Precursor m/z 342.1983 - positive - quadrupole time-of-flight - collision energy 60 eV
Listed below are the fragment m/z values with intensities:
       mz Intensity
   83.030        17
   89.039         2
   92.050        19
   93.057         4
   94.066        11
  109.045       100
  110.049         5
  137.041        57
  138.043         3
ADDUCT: [M+H]+
NEUTRAL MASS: 341.1903
PRECURSOR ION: C20H25FN3O+
FORMULA: C20H24FN3O
SMILES: Cc1cc(C(=O)N2CCC(CN(C)Cc3cccnc3)C2)ccc1F
